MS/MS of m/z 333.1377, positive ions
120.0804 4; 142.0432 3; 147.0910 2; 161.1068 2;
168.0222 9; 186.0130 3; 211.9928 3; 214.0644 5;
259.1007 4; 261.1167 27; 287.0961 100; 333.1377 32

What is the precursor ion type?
[M+H]+
Possible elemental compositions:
C16H20N4O2S (-0.8 ppm), C10H26Cl2N6S (-3.8 ppm), C13H27ClFO4P (-4.6 ppm); 30 CHNOPSFCl formulas within 5 ppm
Molecular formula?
C16H20N4O2S
What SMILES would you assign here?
CCOC(=O)c1sc(N2CCN(c3ccccc3)CC2)nc1N
Instrument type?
Orbitrap ID-X
Energy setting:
NCE 30%
